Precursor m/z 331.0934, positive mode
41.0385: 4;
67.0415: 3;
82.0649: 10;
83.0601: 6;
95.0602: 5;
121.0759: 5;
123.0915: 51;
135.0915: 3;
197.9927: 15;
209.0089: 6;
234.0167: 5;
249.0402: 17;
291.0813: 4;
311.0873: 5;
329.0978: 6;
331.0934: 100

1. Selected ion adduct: [M+H]+
2. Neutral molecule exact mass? 330.0859
3. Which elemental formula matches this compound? C14H14ClF3N4
4. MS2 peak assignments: 311.0873 C14H14ClF2N4+, 249.0402 C10H9ClF3N2+, 234.0167 C9H6ClF3N2+, 209.0089 C7H5ClF3N2+, 197.9927 C9H3ClF2N+, 123.0915 C7H11N2+, 95.0602 C5H7N2+, 83.0601 C4H7N2+
5. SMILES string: Cc1nccn1CC1CN(c2ncc(C(F)(F)F)cc2Cl)C1
6. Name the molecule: 3-chloro-2-{3-[(2-methyl-1H-imidazol-1-yl)methyl]azetidin-1-yl}-5-(trifluoromethyl)pyridine
7. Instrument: Orbitrap ID-X, MSn scans merged into one pseudo-MS2
8. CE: NCE 20/40/45/60 merged
